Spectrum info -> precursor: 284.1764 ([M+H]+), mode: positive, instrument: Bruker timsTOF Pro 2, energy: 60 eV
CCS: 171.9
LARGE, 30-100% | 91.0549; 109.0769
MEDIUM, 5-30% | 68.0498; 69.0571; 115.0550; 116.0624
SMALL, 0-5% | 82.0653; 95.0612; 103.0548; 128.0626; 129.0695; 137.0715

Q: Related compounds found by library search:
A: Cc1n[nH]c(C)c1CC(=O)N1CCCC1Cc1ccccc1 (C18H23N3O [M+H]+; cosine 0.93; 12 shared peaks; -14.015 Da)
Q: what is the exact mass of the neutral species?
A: 283.1685
Q: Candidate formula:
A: C17H21N3O
Q: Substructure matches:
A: amide; benzene ring; pyrazole
Q: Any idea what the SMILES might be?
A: Cc1n[nH]c(C)c1CC(=O)N1CCC1Cc1ccccc1
Q: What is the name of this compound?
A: 1-(2-benzylazetidin-1-yl)-2-(3,5-dimethyl-1H-pyrazol-4-yl)ethan-1-one
